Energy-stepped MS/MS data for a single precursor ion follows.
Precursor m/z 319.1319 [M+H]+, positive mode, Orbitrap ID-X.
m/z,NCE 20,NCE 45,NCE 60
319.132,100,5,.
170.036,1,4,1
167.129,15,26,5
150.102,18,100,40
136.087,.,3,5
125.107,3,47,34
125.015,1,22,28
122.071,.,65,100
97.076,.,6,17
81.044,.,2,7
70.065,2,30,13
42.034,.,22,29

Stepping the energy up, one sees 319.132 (C16H20ClN4O+) lose its lead to 122.071 (C6H8N3+).
1. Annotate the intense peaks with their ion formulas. 167.129 C8H15N4+, 150.102 C8H12N3+, 125.107 C7H13N2+, 125.015 C7H6Cl+, 122.071 C6H8N3+, 97.076 C5H9N2+, 42.034 C2H4N+
2. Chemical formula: C16H19ClN4O
3. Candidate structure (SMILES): CCn1nc(C)c(C=NNC(=O)Cc2ccc(Cl)cc2)c1C
